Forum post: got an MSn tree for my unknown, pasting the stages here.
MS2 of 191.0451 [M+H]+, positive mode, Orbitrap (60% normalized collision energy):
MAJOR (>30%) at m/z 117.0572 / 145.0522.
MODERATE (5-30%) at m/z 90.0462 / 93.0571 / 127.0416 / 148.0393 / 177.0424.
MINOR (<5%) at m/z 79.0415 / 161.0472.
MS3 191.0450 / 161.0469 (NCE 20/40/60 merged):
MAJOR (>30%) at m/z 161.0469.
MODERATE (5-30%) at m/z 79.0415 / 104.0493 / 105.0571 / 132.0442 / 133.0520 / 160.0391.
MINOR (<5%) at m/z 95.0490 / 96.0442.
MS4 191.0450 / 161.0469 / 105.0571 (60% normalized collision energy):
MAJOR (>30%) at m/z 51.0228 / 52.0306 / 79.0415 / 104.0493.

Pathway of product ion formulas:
C9H7N2O3+, minus NO gives C9H7NO2+, minus C2O2 gives C7H7N+
{"formula": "C9H6N2O3", "smiles": "O=[N+]([O-])c1ccc(O)c2ncccc12", "name": "Nitroxoline"}
